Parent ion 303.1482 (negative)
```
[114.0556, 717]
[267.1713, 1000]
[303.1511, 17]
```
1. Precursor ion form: [M+Cl]-
2. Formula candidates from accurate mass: C14H24N2O3 (+0.4 ppm), C12H26F2N2S (+1.2 ppm), C7H24N8OS (-2.2 ppm), C9H25ClN6O (+3.6 ppm), C11H25FN2O4 (-3.9 ppm); 6 CHNOPSFCl formulas within 5 ppm
3. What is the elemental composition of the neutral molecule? C14H24N2O3
4. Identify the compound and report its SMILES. CC(NC(=O)NC1CC(C(=O)O)C1)C1CCCCC1
5. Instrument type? Orbitrap ID-X
6. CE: NCE 20%
